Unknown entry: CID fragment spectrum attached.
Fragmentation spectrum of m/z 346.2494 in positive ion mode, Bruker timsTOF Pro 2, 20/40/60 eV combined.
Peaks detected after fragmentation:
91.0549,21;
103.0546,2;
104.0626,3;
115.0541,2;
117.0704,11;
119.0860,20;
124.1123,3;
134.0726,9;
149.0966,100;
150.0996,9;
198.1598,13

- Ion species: [M+H]+
- What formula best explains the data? C20H31N3O2
- Tentative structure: COc1ccc(C)cc1C(C)NCC(=O)NC1CCN(C2CC2)CC1
